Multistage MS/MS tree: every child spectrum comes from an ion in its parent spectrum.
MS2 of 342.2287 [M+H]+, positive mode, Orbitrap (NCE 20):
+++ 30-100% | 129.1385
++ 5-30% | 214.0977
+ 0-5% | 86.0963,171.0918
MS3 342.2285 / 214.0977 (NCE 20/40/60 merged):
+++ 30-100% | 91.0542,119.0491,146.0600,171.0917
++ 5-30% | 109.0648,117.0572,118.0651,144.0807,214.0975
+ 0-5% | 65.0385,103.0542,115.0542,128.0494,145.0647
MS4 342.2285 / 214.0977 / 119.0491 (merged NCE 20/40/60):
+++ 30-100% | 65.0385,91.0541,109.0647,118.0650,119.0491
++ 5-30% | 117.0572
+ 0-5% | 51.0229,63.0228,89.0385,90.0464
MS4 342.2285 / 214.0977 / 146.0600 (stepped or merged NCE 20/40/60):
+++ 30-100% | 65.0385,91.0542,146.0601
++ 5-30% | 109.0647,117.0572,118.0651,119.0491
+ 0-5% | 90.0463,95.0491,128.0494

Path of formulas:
C19H28N5O+, minus C7H16N2 gives C12H12N3O+, minus C4H5N3 gives C8H7O+
C19H28N5O+, minus C7H16N2 gives C12H12N3O+, minus C3H4N2 gives C9H8NO+
1. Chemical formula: C19H27N5O
2. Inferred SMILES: CC1(C)CN(C(=O)NCc2ccccc2Cn2cccn2)CCCN1
